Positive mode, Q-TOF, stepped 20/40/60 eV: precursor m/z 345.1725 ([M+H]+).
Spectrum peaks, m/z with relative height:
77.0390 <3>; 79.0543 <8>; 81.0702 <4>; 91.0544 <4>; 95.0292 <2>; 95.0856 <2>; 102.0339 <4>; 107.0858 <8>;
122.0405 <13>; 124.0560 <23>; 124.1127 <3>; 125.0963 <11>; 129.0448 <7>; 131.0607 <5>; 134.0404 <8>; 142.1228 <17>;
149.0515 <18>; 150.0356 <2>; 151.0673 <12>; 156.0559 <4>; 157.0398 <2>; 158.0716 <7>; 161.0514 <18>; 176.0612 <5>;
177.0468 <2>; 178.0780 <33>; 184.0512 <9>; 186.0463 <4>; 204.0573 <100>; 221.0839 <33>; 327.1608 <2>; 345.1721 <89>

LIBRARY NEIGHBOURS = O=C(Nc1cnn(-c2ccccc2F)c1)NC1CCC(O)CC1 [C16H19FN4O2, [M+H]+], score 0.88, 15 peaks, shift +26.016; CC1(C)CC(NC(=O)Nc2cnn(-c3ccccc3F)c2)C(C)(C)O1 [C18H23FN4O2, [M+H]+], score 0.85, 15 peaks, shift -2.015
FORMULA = C18H21FN4O2
FRAGMENTS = 221.0839 C10H10FN4O+; 204.0573 C10H7FN3O+; 178.0780 C9H9FN3+
RDBE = 10
SMILES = O=C(Nc1cnn(-c2ccccc2F)c1)NC1CCCC2OCCC12
